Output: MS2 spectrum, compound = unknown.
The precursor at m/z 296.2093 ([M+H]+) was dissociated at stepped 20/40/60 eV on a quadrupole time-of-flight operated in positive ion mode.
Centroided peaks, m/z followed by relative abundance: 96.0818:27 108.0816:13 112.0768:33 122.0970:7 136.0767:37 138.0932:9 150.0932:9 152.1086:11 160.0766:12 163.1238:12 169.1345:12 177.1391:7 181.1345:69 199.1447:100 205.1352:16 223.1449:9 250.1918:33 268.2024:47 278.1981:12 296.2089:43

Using [M+H]+, the arithmetic 296.2093 - 1.0073 gives 295.2020 Da for M.
How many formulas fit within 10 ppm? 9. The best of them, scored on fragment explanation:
C11H26FN5O3 +0.2 ppm, 28%
C14H25N5O2 +4.1 ppm, 98%
C9H23F2N9 -8.2 ppm, 45%
m/z 199.1447 unexplained by C9H23F2N9; explained by C14H25N5O2 as C10H19N2O2+.
Scoring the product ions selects C14H25N5O2 (mass error +4.1 ppm, RDBE 5).
Main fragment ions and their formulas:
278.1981 C14H24N5O+, loss of water (H2O)
199.1447 C10H19N2O2+, loss of C4H7N3
181.1345 C10H17N2O+, loss of C4H9N3O
169.1345 C9H17N2O+, loss of C5H9N3O
163.1238 C10H15N2+, loss of C4H11N3O2
136.0767 C8H10NO+, loss of C6H16N4O
112.0768 C6H10NO+, loss of C8H16N4O
108.0816 C7H10N+, loss of C7H16N4O2
96.0818 C6H10N+, loss of C8H16N4O2
Give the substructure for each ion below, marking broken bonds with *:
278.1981 *C1(CC(=O)N(C)C)CCCN(Cc2cnnn2CC)C1
199.1447 *CN1CCCC(O)(CC(=O)N(C)C)C1
181.1345 *CN1CCCC(*)(CC(=O)N(C)C)C1
169.1345 *N1CCCC(*)(CC(=O)N(C)C)C1
Thus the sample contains 2-{1-[(1-ethyl-1H-1,2,3-triazol-5-yl)methyl]-3-hydroxypiperidin-3-yl}-N,N-dimethylacetamide (C14H25N5O2), drawn as CCn1nncc1CN1CCCC(O)(CC(=O)N(C)C)C1.
